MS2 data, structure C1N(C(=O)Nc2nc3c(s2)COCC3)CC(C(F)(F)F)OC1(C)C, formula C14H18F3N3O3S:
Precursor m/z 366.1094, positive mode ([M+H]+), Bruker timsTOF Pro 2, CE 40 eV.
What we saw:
138.016 5
153.012 34
154.048 4
156.027 32
168.064 3
183.023 100
184.095 11
185.020 7
210.074 4
